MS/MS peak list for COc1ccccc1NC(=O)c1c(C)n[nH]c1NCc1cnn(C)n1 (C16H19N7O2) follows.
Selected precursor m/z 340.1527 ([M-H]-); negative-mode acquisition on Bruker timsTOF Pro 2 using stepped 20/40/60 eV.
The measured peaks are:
above 30% of base peak: 147.0442, 174.0552, 213.0772 [C11H9N4O-], 217.0855 [C9H9N6O-], 244.0960, 340.1516 [C16H18N7O2-]
5-30%: 107.0375 [C4H3N4-], 117.0456, 122.0352 [C5H4N3O-], 173.0475, 189.0644, 244.1009
Collision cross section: 200.8
